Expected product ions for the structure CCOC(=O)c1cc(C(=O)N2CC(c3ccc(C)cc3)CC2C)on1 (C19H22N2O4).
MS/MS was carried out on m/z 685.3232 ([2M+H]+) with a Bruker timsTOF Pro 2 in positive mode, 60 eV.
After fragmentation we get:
M, 5-30%: m/z 113.035,117.070,144.093,157.101,159.118,212.069,222.151,229.098
S, 30-100%: m/z 343.166
Ion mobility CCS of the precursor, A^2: 269.2
